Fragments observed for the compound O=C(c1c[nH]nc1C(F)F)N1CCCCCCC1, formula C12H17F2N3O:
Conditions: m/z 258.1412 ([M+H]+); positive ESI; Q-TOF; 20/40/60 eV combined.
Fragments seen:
79.029 : 2 <C4H3N2+>
95.024 : 5 <C4H3N2O+>
106.040 : 6 <C5H4N3+>
109.040 : 10 <C5H5N2O+>
112.112 : 13 <C7H14N+>
122.035 : 13 <C5H4N3O+>
127.031 : 20 <C5H4FN2O+>
136.051 : 6 <C6H6N3O+>
170.073 : 2 <C7H9FN3O+>
238.136 : 100 <C12H17FN3O+>
258.142 : 33 <C12H18F2N3O+>
Collision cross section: 151.8
